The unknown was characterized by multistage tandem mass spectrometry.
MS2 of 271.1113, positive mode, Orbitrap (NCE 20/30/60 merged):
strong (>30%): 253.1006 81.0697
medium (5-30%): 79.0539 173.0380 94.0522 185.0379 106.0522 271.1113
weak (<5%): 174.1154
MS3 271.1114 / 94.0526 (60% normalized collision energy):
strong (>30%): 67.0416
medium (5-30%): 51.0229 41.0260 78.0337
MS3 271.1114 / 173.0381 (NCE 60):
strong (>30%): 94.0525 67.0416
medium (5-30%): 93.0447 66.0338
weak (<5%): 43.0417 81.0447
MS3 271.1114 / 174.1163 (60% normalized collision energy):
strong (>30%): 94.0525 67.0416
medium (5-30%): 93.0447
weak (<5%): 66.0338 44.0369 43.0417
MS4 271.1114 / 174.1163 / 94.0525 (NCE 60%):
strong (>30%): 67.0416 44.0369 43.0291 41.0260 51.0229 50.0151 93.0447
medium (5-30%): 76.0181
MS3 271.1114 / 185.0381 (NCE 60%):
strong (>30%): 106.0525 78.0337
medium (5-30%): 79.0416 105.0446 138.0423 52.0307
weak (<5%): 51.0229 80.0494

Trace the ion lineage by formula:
C12H19N2O3S+, minus C7H13O3S gives C5H6N2+
C12H19N2O3S+, minus C6H10O gives C6H9N2O2S+
C12H19N2O3S+, minus CH5O3S gives C11H14N2+, minus C6H8 gives C5H6N2+
C12H19N2O3S+, minus C5H10O gives C7H9N2O2S+
{"adduct": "[M+H]+", "formula": "C12H18N2O3S", "smiles": "CS(=O)(=O)c1ccc(NCC2(O)CCCC2)nc1"}
